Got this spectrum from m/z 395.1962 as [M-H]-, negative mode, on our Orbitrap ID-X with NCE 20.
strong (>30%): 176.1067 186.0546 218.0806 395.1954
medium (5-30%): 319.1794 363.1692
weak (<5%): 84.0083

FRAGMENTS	218.0806 C12H12NO3-, 186.0546 C11H8NO2-, 176.1067 C11H14NO-
FORMULA	C23H28N2O4
SMILES	COC(=O)CNC(=O)C(Cc1ccccc1)NC(=O)c1ccc(C(C)(C)C)cc1
